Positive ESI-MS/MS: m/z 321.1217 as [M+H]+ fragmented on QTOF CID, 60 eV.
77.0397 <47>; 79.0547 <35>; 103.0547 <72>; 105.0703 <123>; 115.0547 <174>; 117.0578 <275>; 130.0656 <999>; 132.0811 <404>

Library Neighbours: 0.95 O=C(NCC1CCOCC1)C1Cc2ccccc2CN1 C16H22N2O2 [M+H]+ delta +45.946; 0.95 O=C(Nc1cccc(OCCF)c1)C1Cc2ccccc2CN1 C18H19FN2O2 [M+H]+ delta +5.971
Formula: C17H15F3N2O
Fragments: 132.0811 C9H10N+, 130.0656 C9H8N+, 117.0578 C8H7N+, 115.0547 C9H7+, 105.0703 C8H9+, 103.0547 C8H7+, 79.0547 C6H7+
Smiles: C1(C(=O)Nc2cccc(C(F)(F)F)c2)Cc2ccccc2CN1
